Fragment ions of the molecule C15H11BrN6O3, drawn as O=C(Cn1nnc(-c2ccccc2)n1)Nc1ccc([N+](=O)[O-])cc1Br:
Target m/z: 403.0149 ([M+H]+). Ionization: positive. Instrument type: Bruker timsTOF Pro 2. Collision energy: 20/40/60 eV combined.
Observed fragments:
104.050 <100> / 403.015 <61> "C15H12BrN6O3+" / 182.969 <60> "C7H6BrN+" / 228.962 <38> "C7H6BrN2O2+" / 131.061 <32> / 147.067 <17> "C7H7N4+" / 77.038 <14> "C6H5+" / 360.004 <11> / 210.963 <10> / 132.045 <10> / 347.014 <8> / 181.961 <6> "C7H5BrN+" / 358.009 <6> / 92.050 <5>
CCS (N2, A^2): 192.5
